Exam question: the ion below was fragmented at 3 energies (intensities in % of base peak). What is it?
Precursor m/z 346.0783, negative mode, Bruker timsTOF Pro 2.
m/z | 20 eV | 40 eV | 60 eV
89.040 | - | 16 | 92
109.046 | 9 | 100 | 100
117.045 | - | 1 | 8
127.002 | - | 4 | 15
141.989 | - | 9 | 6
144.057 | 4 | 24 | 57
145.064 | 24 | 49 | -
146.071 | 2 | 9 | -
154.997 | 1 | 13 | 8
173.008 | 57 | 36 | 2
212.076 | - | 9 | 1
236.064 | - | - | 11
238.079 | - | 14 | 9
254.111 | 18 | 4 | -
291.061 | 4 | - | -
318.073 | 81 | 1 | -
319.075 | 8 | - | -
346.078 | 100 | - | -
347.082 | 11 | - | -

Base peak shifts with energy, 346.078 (C15H13FN5O2S-) first, then 109.046 (C7H6F-) at the top of the ramp.
1. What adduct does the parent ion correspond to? [M-H]-
2. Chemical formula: C15H14FN5O2S
3. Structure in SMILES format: Cc1ccc(-n2cnnn2)cc1NS(=O)(=O)c1cccc(F)c1C
